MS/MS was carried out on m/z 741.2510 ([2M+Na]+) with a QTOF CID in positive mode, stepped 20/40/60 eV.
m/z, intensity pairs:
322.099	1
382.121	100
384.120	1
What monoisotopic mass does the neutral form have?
359.1304
Deduce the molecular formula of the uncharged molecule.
C18H21N3O3S
In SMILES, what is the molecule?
COC(=O)C1(NC(=O)c2csc(-c3ccccn3)n2)CCC(C)CC1
